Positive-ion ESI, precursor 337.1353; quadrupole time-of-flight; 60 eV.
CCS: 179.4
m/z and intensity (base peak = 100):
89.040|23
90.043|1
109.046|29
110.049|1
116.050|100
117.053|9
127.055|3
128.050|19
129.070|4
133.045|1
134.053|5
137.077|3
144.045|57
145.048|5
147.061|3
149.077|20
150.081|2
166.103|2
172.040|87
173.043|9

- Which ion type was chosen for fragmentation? [M+H]+
- How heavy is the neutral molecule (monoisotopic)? 336.1274
- State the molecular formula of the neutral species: C20H17FN2O2
- Groups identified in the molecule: amide; benzene ring; pyridine; aryl fluoride
- Canonical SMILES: CC1c2ccc(F)cc2CCN1C(=O)c1c[nH]c2ccccc2c1=O
